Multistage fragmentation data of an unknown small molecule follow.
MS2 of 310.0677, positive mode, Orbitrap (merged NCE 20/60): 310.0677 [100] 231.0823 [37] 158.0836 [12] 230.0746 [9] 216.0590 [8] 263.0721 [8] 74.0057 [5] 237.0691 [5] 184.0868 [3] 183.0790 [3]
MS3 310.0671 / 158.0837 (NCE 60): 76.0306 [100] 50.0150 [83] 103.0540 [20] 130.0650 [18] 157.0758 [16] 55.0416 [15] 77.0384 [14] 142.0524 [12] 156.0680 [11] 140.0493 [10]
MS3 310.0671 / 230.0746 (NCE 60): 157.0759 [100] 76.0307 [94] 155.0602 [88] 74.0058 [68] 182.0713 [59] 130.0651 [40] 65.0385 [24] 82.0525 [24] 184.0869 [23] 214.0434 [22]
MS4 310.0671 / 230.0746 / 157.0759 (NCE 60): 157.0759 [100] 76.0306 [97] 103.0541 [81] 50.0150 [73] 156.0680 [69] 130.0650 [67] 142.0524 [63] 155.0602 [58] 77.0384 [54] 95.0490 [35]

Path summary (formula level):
C13H16N3O2S2+, minus CH4O2S gives C12H12N3S+
Question: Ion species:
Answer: [M+H]+
Question: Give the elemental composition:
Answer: C13H15N3O2S2
Question: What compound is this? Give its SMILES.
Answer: CSc1ncc(C)c(Nc2ccc(S(C)(=O)=O)cc2)n1
Question: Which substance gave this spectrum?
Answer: N-(4-methanesulfonylphenyl)-5-methyl-2-(methylsulfanyl)pyrimidin-4-amine
